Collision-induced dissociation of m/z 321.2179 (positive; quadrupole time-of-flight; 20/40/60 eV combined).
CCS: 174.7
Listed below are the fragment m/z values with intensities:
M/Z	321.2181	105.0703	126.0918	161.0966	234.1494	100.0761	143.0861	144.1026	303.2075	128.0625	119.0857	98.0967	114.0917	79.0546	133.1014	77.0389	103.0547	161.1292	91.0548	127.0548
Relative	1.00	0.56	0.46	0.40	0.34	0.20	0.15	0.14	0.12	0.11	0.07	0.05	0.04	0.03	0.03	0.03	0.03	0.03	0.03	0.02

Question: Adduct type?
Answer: [M+H]+
Question: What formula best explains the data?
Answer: C18H28N2O3
Question: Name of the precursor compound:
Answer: N-[2-hydroxy-3-(morpholin-4-yl)propyl]-4-(4-methylphenyl)butanamide
Question: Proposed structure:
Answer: Cc1ccc(CCCC(=O)NCC(O)CN2CCOCC2)cc1
